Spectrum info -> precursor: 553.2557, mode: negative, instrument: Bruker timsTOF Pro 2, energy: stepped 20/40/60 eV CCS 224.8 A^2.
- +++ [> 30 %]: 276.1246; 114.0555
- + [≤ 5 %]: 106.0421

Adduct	[2M-H]-
Formula	C15H19NO4
Groups	carboxylic acid, amide, benzene ring, pyrrolidine
Smiles	CCOc1ccc(CC(=O)N2CCC(C(=O)O)C2)cc1
